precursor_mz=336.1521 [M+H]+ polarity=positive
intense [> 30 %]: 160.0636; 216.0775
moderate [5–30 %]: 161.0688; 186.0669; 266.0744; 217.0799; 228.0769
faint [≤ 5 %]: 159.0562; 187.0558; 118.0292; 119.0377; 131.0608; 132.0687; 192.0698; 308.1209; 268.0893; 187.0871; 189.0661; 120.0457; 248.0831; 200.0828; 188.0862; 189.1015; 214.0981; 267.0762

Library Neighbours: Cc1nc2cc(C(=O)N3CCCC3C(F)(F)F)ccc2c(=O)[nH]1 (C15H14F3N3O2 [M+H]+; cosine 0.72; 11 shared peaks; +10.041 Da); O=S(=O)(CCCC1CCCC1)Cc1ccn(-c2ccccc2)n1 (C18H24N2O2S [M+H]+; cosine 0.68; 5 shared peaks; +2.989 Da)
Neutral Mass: 335.1445
Formula: C17H19F2N3O2
Fragments: 266.0744 C12H10F2N3O2+, 228.0769 C12H10N3O2+, 216.0775 C11H10N3O2+, 160.0636 C9H8N2O+, 131.0608 C8H7N2+
Smiles: Cc1nc2cc(C(=O)N(CC(F)F)CC3CCC3)ccc2c(=O)[nH]1
Instrument: Bruker timsTOF Pro 2
Collision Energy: 60 eV
Ccs: 185.7
